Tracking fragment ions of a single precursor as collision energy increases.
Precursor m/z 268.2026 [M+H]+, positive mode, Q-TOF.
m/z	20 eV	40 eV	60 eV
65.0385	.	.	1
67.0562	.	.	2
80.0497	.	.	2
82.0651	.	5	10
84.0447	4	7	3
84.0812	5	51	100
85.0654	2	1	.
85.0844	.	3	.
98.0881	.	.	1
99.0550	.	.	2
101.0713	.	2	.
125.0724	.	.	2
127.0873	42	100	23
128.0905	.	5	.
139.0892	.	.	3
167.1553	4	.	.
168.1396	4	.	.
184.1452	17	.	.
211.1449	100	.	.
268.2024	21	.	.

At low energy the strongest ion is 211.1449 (C11H19N2O2+), but at high energy 84.0812 (C5H10N+) outgrows it.
What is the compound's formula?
C14H25N3O2
Structure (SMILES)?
CC(C)CC(=O)N1CCC(NC(=O)N2CCC2)CC1
What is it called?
N-[1-(3-methylbutanoyl)piperidin-4-yl]azetidine-1-carboxamide
